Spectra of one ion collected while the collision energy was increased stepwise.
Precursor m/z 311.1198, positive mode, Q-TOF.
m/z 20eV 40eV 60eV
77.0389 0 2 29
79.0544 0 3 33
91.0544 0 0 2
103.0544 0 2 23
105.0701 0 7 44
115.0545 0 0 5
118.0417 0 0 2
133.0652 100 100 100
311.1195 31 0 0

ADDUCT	[M+H]+
FRAGMENTS	133.0652 C9H9O+; 105.0701 C8H9+; 103.0544 C8H7+; 79.0544 C6H7+; 77.0389 C6H5+
FORMULA	C18H15FN2O2
SMILES	O=c1[nH]c(CCc2ccc3c(c2)CCO3)nc2cc(F)ccc12
